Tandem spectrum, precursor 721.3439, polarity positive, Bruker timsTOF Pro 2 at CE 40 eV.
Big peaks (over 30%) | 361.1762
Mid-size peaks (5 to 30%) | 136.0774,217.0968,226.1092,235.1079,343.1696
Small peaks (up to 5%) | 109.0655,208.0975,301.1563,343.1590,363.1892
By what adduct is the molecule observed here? [2M+H]+. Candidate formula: C19H24N2O5. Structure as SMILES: COc1ccc(N2CC(C(=O)NC3(CC(=O)O)CCCC3)CC2=O)cc1.
